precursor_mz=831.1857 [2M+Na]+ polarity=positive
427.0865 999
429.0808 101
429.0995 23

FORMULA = C18H20N4O3S2
INSTRUMENT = Bruker timsTOF Pro 2
COLLISION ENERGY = 20/40/60 eV combined
CCS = 265.7
